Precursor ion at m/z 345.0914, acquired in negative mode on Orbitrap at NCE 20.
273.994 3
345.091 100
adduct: [M-H]-
neutral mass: 346.0987
formula: C17H18N2O4S
smiles: CCS(=O)(=O)c1c[nH]c(=O)c(C(=O)N2CCCc3ccccc32)c1
